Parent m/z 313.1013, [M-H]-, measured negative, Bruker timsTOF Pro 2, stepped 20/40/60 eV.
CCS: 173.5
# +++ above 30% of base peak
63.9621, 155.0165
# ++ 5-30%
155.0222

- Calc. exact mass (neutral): 314.1089
- Candidate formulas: C17H18N2O2S (-1.0 ppm), C14H16F2N2O4 (+2.4 ppm), C17H15F5 (-2.6 ppm); 52 CHNOPSFCl formulas within 10 ppm
- From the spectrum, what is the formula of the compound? C17H18N2O2S
- What's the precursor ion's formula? C17H17N2O2S-
- What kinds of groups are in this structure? aniline nitrogen; sulfonamide; benzene ring; indole
- Structure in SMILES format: CCN(c1ccc2[nH]ccc2c1)S(=O)(=O)Cc1ccccc1
